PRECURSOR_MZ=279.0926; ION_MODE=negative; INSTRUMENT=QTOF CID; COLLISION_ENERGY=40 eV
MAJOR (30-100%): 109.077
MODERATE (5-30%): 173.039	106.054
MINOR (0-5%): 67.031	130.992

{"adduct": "[M-H]-", "candidate_formulas": "C12H22ClO3P (+1.3 ppm), C12H16N4O2S (+1.7 ppm), C10H21N2O3PS (-4.2 ppm); 28 CHNOPSFCl formulas within 10 ppm", "formula": "C12H16N4O2S", "smiles": "Cc1ccncc1NS(=O)(=O)c1cnn(C(C)C)c1", "name": "N-(4-methylpyridin-3-yl)-1-(propan-2-yl)-1H-pyrazole-4-sulfonamide"}
